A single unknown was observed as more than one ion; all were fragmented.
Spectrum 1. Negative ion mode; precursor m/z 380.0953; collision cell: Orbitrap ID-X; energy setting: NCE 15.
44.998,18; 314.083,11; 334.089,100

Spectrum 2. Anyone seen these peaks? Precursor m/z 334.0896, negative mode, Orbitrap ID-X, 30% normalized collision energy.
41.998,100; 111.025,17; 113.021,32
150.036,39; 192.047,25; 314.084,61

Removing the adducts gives 335.0971 from 380.0953 as [M+HCOO]-; 335.0969 from 334.0896 as [M-H]-.
Formula	C17H15F2NO4
Fragments	from the [M+HCOO]- precursor, 334.089 C17H14F2NO4-, 314.083 C17H13FNO4-, 44.998 CHO2-
Smiles	CC(O)(CNC(=O)c1ccc(F)cc1F)c1ccc2c(c1)OCO2
